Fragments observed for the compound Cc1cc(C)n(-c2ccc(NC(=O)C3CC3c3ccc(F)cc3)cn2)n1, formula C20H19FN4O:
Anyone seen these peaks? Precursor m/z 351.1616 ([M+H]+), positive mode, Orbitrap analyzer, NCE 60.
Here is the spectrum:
>30%	189.1135 148.0868 146.0838 135.0604
5-30%	215.0929 174.0663 173.0510 172.0632 163.0553 161.0947 160.0869 147.0792 145.0760 131.0603 121.0760 115.0542
